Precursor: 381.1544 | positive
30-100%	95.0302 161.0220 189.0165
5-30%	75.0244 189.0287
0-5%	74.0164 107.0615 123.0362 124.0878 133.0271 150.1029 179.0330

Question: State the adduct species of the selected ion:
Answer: [M+H]+
Question: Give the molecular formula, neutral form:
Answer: C18H19F3N4O2
Question: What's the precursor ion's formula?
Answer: C18H20F3N4O2+
Question: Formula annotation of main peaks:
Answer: 189.0165 C8H4F3O2+, 161.0220 C7H4F3O+
Question: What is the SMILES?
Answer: Cc1cc(C)nc(N2CCN(C(=O)c3ccc(OC(F)(F)F)cc3)CC2)n1
Question: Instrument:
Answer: Bruker timsTOF Pro 2
Question: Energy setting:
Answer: 60 eV
Question: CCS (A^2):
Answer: 185.9
